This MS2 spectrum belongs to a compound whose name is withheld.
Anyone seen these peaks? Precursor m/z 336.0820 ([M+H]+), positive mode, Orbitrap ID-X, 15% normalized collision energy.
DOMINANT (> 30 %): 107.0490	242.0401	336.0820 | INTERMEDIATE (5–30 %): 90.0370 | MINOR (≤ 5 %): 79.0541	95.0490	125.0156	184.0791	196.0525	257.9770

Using [M+H]+, the arithmetic 336.0820 - 1.0073 gives 335.0747 Da for M.
Elemental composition C17H18ClNO2S (+0.1 ppm, RDBE 9), picked from 42 formulas within 5 ppm.
The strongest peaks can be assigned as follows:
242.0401 C11H13ClNOS+, loss of C6H6O
125.0156 C7H6Cl+, loss of C10H13NO2S; chlorobenzyl
107.0490 C7H7O+, loss of C10H12ClNOS
90.0370 C3H8NS+, loss of C14H11ClO2
Bond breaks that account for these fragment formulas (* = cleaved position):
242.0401 *CN(CCS*)C(=O)Cc1ccccc1Cl
125.0156 *Cc1ccccc1Cl
107.0490 *CCC(*)c1ccco1
Spectrum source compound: O=C(Cc1ccccc1Cl)N1CCSC(c2ccco2)CC1, C17H18ClNO2S.
